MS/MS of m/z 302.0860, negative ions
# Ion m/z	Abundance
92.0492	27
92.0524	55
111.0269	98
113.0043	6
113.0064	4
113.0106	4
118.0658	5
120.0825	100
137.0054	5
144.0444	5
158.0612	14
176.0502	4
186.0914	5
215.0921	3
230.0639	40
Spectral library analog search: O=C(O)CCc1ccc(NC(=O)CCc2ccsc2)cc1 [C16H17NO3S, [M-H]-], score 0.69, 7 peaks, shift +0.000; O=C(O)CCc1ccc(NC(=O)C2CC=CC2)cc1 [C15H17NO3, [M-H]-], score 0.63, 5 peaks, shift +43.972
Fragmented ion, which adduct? [M-H]-
MONOISOTOPIC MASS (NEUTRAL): 303.0929
Formula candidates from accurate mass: C9H17N7OS2 (-1.1 ppm), C16H17NO3S (+1.2 ppm), C14H19F2NS2 (+1.9 ppm), C10H22ClNO5S (+8.4 ppm); 46 CHNOPSFCl formulas within 10 ppm
Which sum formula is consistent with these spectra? C16H17NO3S
Substance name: 3-{4-[3-(thiophen-2-yl)propanamido]phenyl}propanoic acid
Deduced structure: O=C(O)CCc1ccc(NC(=O)CCc2cccs2)cc1
Instrument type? Bruker timsTOF Pro 2
Which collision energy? 40 eV
Collision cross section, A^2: 169.8
